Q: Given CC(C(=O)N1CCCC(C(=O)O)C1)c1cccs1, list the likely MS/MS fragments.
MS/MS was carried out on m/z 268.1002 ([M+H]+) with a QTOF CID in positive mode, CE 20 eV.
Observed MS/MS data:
84.0814:17 111.0268:96 112.0765:43 128.0712:4 130.0869:100 156.0665:3 222.0955:39 250.0904:61 268.1009:85
Ion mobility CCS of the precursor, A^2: 154.8
